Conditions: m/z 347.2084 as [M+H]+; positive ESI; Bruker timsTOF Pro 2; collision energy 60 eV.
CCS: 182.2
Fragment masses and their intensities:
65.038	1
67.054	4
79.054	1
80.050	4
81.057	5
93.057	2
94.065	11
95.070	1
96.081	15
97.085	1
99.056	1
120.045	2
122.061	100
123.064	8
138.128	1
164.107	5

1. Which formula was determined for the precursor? C18H27N4O3+
2. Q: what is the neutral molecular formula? C18H26N4O3
3. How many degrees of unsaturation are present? 8
4. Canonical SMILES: Cc1cc(C(=O)NC2COCC2Oc2cnn(C)c2)c(C)n1C(C)C
